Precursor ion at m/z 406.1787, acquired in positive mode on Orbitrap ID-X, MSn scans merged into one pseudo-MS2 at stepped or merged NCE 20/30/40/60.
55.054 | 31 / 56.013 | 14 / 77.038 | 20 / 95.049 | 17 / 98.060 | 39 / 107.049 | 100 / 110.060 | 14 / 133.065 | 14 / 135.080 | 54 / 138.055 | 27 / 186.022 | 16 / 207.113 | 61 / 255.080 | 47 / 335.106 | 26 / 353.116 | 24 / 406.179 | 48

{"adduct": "[M+H]+", "candidate_formulas": "C20H27N3O4S (-2.0 ppm), C20H24FN3O5 (+3.5 ppm), C28H23NO2 (-3.6 ppm), C13H32N3O7PS (+3.9 ppm); 58 CHNOPSFCl formulas within 5 ppm", "formula": "C20H27N3O4S", "precursor_ion": "C20H28N3O4S+", "smiles": "CCOc1ccc(CNS(=O)(=O)c2cc(C(=O)N3CCCC3)n(C)c2C)cc1", "name": "N-[(4-ETHOXYPHENYL)METHYL]-1,2-DIMETHYL-5-(PYRROLIDINE-1-CARBONYL)-1H-PYRROLE-3-SULFONAMIDE"}
